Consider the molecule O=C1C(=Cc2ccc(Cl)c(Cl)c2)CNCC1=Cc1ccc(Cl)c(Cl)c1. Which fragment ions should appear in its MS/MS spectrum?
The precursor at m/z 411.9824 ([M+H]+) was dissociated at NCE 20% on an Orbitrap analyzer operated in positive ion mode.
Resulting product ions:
158.9762 ... 100; 173.9871 ... 12; 184.9917 ... 12 (C9H7Cl2+); 198.9713 ... 32 (C9H5Cl2O+); 210.9717 ... 16 (C10H5Cl2O+);
227.9977 ... 17 (C10H8Cl2NO+); 253.0060 ... 18 (C12H9Cl2NO+); 411.9836 ... 20 (C19H14Cl4NO+)
